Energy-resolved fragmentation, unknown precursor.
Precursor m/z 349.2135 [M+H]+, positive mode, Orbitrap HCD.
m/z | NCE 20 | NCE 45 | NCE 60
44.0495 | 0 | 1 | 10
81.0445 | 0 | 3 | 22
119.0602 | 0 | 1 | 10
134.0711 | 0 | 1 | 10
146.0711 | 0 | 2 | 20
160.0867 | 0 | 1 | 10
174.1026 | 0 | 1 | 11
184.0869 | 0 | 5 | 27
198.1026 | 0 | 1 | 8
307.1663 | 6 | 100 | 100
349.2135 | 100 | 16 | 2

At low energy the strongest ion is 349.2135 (C20H25N6+), but at high energy 307.1663 (C17H19N6+) outgrows it.
Best-fit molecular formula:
C20H24N6
Any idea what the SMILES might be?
c1cccc2c1nc(N1CC3CN(c4ccncn4)CC3C1)n2C(C)C
What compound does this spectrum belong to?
1-(propan-2-yl)-2-[5-(pyrimidin-4-yl)-octahydropyrrolo[3,4-c]pyrrol-2-yl]-1H-1,3-benzodiazole
